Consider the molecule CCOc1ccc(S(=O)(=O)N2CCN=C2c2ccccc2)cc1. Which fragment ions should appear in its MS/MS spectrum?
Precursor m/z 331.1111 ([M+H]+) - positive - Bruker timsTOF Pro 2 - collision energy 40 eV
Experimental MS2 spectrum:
- INTENSE (above 30% of base peak): 77.0386 [C6H5+]	91.0543 [C7H7+]	109.0286	121.0652 [C8H9O+]
- MODERATE (5-30%): 65.0386 [C5H5+]	93.0335 [C6H5O+]	103.0544 [C8H7+]	137.0604	145.0764 [C9H9N2+]	149.0717	185.0273 [C8H9O3S+]
Ion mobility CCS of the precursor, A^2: 173.6
